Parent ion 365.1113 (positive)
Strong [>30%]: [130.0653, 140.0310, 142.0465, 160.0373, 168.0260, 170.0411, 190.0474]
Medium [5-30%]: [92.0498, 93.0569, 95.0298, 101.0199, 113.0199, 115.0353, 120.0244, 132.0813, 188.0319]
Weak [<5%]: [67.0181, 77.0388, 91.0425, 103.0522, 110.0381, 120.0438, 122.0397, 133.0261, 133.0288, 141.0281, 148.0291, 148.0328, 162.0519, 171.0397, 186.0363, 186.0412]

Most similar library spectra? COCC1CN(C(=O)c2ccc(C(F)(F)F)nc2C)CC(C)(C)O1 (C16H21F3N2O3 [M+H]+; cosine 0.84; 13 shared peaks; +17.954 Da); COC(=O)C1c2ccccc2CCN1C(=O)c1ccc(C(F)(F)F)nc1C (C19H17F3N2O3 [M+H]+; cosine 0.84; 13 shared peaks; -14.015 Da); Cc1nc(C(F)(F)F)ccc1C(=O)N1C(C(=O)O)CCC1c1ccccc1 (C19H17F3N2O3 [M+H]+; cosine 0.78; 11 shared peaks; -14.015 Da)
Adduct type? [M+H]+
Possible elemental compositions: C18H15F3N2O3 (+1.5 ppm), C16H14F6N2O (+8.2 ppm), C16H23ClFO4P (+9.3 ppm); 130 CHNOPSFCl formulas within 10 ppm
What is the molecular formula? C18H15F3N2O3
Enter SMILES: Cc1nc(C(F)(F)F)ccc1C(=O)N1Cc2ccccc2CC1C(=O)O
MS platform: Bruker timsTOF Pro 2
CE: 60 eV
CCS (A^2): 181.9
